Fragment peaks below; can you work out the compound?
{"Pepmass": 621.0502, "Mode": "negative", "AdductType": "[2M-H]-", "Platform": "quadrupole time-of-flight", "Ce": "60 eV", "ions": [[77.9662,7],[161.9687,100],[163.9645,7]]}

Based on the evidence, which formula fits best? C13H13NO4S2. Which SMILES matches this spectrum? O=C(O)C(CNS(=O)(=O)c1cccs1)c1ccccc1.
